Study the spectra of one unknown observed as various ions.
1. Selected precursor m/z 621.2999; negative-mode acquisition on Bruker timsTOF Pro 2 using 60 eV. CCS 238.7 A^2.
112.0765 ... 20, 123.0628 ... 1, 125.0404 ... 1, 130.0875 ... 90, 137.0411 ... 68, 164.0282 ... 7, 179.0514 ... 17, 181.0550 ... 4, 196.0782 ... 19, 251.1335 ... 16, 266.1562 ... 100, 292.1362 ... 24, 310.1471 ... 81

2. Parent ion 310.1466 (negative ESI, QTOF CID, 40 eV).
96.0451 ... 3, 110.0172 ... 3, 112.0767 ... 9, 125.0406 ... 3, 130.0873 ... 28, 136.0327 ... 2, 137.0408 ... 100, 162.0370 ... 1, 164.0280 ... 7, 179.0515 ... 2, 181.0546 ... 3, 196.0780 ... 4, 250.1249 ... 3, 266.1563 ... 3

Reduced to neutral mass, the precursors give 311.1536 from 621.2999 as [2M-H]-, 311.1539 from 310.1466 as [M-H]-.
formula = C16H22FNO4
fragments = from the [2M-H]- precursor, 266.1562 C15H21FNO2-; 196.0782 C10H11FNO2-; 137.0411 C8H6FO-; 130.0875 C6H12NO2-; 112.0765 C6H10NO-
smiles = COc1ccc(CCC(=O)NC(C)(C)CCC(=O)O)cc1F
